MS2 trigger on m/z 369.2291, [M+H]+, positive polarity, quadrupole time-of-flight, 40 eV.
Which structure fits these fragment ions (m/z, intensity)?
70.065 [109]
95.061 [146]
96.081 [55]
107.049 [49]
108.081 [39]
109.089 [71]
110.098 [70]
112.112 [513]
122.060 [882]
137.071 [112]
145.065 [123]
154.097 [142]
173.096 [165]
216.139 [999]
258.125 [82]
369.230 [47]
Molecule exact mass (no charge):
368.2212
Assigned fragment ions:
216.139 C14H18NO+; 122.060 C7H8NO+; 112.112 C7H14N+
Fragment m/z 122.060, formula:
C7H8NO+
Which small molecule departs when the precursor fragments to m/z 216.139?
C7H11N3O
Based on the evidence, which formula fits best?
C21H28N4O2
Write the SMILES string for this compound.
CN1CCC2(CC1)CC(NC(=O)CCc1ccnn1C)c1ccccc1O2
What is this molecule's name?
3-(1-methyl-1H-pyrazol-5-yl)-N-{1'-methyl-3,4-dihydrospiro[1-benzopyran-2,4'-piperidin]-4-yl}propanamide
